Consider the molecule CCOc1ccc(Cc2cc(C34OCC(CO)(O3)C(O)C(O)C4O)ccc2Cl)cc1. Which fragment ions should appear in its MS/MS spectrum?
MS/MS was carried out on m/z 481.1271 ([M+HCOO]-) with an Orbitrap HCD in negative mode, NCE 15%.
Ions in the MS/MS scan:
m=44.998 h=32
m=303.078 h=16
m=435.120 h=100
m=481.125 h=31
